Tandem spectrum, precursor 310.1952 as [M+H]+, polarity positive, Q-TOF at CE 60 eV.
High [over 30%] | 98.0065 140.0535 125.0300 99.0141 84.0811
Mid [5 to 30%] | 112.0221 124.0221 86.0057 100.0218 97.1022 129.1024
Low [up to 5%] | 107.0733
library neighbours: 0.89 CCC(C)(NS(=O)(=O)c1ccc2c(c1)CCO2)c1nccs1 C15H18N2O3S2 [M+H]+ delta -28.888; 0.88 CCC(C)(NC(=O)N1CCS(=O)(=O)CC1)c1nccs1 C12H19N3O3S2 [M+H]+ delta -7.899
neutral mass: 309.1875
formula: C16H27N3OS
fragments: 140.0535 C7H10NS+, 129.1024 C6H13N2O+, 125.0300 C6H7NS+, 124.0221 C6H6NS+, 112.0221 C5H6NS+, 97.1022 C7H13+, 86.0057 C3H4NS+, 84.0811 C5H10N+
groups: amide, secondary amine, thiazole
smiles: CCC(C)(NCC(=O)NC1CCCCC1C)c1nccs1
name: N-(2-methylcyclohexyl)-2-{[2-(1,3-thiazol-2-yl)butan-2-yl]amino}acetamide
